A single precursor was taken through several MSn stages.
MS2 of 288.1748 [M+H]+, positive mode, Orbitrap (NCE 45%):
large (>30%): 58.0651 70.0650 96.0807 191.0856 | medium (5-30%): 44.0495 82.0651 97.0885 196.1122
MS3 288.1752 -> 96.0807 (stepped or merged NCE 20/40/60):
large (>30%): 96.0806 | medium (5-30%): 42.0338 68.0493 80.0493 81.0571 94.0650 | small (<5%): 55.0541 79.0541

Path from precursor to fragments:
C21H22N+ -(C15H12)-> C6H10N+
Q: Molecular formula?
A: C21H21N
Q: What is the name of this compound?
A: Cyproheptadine
Q: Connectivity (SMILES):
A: CN1CCC(=C2c3ccccc3C=Cc3ccccc32)CC1
